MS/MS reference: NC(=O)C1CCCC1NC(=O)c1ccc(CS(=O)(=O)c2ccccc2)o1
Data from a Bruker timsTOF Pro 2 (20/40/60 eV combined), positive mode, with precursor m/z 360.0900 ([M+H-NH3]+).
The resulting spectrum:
strong (>30%): 95.049 218.081
medium (5-30%): 360.090 147.082 67.053 94.067 65.039
weak (<5%): 219.079 190.089 81.033 190.084 97.029 124.042 108.021
CCS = 187.2
